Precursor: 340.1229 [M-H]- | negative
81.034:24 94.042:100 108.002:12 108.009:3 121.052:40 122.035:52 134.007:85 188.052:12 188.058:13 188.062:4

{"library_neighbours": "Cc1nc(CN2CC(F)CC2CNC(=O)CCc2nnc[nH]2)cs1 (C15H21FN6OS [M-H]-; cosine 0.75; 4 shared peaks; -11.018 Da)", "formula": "C17H19N5OS", "fragments": "134.007 C7H4NS-; 122.035 C5H4N3O-; 121.052 C5H5N4-; 94.042 C4H4N3-; 81.034 C5H5O-", "smiles": "O=C(CCc1nnc[nH]1)N1CCCC(c2nc3ccccc3s2)C1", "instrument": "Bruker timsTOF Pro 2", "collision_energy": "60 eV", "ccs": "184.4"}
